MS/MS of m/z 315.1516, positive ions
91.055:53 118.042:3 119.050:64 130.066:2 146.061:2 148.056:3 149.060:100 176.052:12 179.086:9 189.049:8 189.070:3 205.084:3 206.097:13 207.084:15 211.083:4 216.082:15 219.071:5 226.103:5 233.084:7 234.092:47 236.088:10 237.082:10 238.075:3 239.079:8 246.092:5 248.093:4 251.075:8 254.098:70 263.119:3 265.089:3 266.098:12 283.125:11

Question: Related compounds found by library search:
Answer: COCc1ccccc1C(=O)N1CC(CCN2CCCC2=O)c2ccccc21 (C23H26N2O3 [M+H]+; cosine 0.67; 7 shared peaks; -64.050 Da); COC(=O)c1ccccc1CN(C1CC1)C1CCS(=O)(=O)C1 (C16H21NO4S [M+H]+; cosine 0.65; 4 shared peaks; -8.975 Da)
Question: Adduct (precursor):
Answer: [M+H]+
Question: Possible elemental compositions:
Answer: C18H19FN2O2 (+4.0 ppm), C13H20ClFN6 (+6.8 ppm), C23H19F (-8.8 ppm), C13H22N4O3S (+9.7 ppm); 40 CHNOPSFCl formulas within 10 ppm
Question: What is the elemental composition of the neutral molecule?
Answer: C18H19FN2O2
Question: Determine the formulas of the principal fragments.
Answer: 283.125 C17H16FN2O+, 266.098 C17H13FNO+, 254.098 C16H13FNO+, 237.082 C15H10FN2+, 236.088 C16H11FN+, 216.082 C13H11FNO+, 176.052 C10H7FNO+, 149.060 C9H9O2+
Question: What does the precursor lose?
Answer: CH4O (methanol) to 283.125
Question: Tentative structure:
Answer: c1cc2c(c(F)c1NC(=O)c1ccccc1COC)CCNC2
Question: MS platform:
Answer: Bruker timsTOF Pro 2
Question: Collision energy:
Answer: 40 eV
Question: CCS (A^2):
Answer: 175.4
